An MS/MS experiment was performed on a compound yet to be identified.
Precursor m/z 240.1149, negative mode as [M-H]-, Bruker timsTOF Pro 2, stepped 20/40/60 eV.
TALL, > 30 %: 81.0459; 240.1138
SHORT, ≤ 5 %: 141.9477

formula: C14H15N3O
smiles: Cc1cc(C(=O)NCC2Cc3ccccc32)[nH]n1
